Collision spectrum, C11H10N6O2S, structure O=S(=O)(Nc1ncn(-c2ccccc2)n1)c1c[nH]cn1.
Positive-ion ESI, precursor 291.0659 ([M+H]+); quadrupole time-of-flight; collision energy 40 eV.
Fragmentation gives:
strong (>30%): 160.075 161.083 [C8H9N4+]
medium (5-30%): 91.042 118.053 119.060 130.991 [C3H3N2O2S+] 133.064
weak (<5%): 67.029 [C3H3N2+] 77.039 [C6H5+] 104.050 106.053 106.065 116.050
